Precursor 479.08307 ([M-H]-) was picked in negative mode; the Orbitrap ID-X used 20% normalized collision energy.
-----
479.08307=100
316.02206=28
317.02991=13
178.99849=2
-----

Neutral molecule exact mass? 480.0904
Q: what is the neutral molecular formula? C21H20O13
Rings/DBs: 12
Chemotaxonomic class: Flavonoid glycosides
Predicted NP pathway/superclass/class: Shikimates and Phenylpropanoids > Flavonoids
Substructures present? phenol, alcohol, glycoside, benzene ring
Resolved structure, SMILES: O=c1c(OC2OC(CO)C(O)C(O)C2O)c(-c2cc(O)c(O)c(O)c2)oc2cc(O)cc(O)c12
Compound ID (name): myricetin-3-O-hexoside
What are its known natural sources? Betula pubescens, Betula pendula and others
